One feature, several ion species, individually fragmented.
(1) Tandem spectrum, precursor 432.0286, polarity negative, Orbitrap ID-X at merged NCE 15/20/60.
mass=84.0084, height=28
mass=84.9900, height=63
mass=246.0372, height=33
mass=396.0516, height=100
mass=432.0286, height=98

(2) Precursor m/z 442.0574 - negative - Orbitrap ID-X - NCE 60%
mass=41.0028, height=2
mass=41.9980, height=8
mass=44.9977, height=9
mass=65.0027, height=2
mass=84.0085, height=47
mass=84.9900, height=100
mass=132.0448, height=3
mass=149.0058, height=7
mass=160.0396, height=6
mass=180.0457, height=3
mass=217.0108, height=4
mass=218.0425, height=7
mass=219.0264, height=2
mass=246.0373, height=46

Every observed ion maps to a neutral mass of 397.0592 from 432.0286 as [M+Cl]-, 397.0592 from 442.0574 as [M+HCOO]-.
What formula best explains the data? C18H14F3NO4S. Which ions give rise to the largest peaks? from the [M+Cl]- precursor, 396.0516 C18H13F3NO4S-; 246.0372 C13H6F2NO2-; 84.9900 CF3O-; 84.0084 C3H2NO2-. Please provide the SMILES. O=C(NCC(O)c1ccc(-c2cccs2)o1)c1ccc(OC(F)(F)F)cc1.
